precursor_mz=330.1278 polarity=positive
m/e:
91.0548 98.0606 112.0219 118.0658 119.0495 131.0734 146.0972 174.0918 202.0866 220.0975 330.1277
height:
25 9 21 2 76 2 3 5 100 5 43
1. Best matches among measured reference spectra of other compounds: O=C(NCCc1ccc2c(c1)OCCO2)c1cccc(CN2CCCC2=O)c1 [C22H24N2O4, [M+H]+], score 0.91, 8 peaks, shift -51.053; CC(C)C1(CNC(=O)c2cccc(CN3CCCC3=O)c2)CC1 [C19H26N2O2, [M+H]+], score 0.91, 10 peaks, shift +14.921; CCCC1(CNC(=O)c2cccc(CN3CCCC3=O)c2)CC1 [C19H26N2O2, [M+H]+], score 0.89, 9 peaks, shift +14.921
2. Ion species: [M+H]+
3. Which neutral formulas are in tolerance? C11H18F3N3O5 (+2.0 ppm), C17H19N3O2S (+2.2 ppm), C13H19N3O7 (-5.4 ppm), C13H25ClFNO3S (-6.8 ppm); 54 CHNOPSFCl formulas within 10 ppm
4. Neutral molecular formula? C17H19N3O2S
5. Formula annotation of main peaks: 202.0866 C12H12NO2+, 119.0495 C8H7O+, 91.0548 C7H7+
6. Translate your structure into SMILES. Cc1csc(CNC(=O)c2cccc(CN3CCCC3=O)c2)n1
7. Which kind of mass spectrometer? Bruker timsTOF Pro 2
8. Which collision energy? 20/40/60 eV combined
9. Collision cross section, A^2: 181.4
